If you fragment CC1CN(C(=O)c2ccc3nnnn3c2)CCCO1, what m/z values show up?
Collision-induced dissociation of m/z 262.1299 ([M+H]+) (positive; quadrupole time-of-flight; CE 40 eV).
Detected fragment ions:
# mass	relative abundance	assignment
78.0345	89	C5H4N+
84.0450	331	C4H6NO+
84.0816	90	C5H10N+
91.0296	226
93.0454	336
105.0453	80
107.0610	140
112.0766	285	C6H10NO+
114.0921	123	C6H12NO+
119.0247	1000
121.0408	323
134.0681	64
CCS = 162.6
